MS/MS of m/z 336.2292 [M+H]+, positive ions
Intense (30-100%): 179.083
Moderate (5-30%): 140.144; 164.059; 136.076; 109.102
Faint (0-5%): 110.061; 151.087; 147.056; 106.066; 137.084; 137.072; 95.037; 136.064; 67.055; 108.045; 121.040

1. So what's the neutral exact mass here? 335.2209
2. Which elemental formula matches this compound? C18H29N3O3
3. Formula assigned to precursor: C18H30N3O3+
4. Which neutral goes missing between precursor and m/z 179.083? C9H19NO
5. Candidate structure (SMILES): COc1cnccc1C(C)NC(=O)N(C)CC1(O)CCCCCC1
6. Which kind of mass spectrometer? Bruker timsTOF Pro 2
7. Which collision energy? 40 eV
8. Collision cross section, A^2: 189.2
